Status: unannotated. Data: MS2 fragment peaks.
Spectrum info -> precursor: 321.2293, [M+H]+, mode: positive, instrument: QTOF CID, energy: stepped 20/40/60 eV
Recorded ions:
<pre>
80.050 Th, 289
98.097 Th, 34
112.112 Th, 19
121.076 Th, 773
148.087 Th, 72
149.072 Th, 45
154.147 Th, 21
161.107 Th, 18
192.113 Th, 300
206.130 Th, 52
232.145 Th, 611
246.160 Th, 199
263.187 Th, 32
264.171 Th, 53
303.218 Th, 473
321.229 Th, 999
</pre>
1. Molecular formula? C17H28N4O2
2. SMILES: O=C(c1nc(C)c(C)nc1C)N1CCN(CC(C)(C)O)C(C)C1
